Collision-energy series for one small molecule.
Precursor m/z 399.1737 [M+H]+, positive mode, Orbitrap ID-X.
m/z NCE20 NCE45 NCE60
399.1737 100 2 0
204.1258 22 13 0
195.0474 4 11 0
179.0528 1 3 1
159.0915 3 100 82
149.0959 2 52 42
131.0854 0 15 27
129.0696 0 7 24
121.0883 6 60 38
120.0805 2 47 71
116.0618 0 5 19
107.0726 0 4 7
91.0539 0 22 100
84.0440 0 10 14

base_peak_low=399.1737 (C22H27N2O3S+); base_peak_high=91.0539 (C7H7+)
Formula: C22H26N2O3S
Smiles: Cc1ccc(N2CC(CNS(=O)(=O)c3ccc4c(c3)CCCC4)CC2=O)cc1
